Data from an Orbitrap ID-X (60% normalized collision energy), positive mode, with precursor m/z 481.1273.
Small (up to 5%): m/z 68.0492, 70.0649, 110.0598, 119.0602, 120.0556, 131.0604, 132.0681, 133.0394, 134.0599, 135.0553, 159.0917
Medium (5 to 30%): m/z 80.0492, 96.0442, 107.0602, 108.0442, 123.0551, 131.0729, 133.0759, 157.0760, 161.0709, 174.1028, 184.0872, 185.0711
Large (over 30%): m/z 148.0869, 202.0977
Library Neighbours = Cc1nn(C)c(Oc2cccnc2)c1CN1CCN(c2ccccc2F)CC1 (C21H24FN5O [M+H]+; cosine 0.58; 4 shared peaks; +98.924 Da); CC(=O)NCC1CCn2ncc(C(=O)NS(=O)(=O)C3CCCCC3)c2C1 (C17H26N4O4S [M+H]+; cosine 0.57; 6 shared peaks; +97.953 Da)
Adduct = [M+H]+
Neutral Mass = 480.1198
Formula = C22H23ClF2N4O2S
Fragments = 202.0977 C11H12N3O+, 148.0869 C8H10N3+, 133.0759 C8H9N2+, 107.0602 C6H7N2+, 80.0492 C5H6N+
Class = Pyridines and derivatives / Pyrazolylpyridines
Smiles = c1c(Cl)sc2c1C(F)(F)COC21CCN(Cc2cn(-c3ncccc3CO)nc2C)CC1
